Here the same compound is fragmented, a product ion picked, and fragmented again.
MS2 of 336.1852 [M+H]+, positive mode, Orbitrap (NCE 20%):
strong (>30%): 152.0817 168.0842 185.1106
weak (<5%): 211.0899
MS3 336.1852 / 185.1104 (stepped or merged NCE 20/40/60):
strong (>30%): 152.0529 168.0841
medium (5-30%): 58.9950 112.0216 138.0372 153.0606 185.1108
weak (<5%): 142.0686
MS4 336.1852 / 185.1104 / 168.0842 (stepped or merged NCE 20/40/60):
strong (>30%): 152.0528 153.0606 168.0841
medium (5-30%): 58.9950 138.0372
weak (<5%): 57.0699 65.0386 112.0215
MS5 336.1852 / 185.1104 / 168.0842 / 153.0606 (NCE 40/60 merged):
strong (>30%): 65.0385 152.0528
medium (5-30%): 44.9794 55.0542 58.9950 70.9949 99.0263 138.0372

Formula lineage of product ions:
C16H26N5OS+, minus C7H9N3O gives C9H17N2S+, minus H3N gives C9H14NS+, minus CH3 gives C8H11NS+
Which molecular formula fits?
C16H25N5OS
Identify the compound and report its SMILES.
CCc1cc(NC(=O)NC(C)c2nc(C(C)(C)C)cs2)n(C)n1
